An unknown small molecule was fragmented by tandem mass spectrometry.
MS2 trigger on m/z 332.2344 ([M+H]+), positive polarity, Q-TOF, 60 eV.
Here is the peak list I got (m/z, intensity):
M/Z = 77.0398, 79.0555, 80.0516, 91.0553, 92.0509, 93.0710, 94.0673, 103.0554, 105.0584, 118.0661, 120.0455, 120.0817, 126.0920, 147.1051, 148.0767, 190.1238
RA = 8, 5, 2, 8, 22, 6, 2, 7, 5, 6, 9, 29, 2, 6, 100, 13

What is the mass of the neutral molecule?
331.2260
Deduce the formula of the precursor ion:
C19H30N3O2+
Annotate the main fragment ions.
148.0767 C9H10NO+; 120.0817 C8H10N+; 92.0509 C6H6N+
Anyone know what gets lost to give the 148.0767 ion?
C10H20N2O
Do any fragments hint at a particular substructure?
77.0398 = phenyl
Which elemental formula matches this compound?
C19H29N3O2
Number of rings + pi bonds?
7
Inferred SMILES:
CCN(c1ccc(C(=O)NC(C)CN2CCCC2=O)cc1)C(C)C
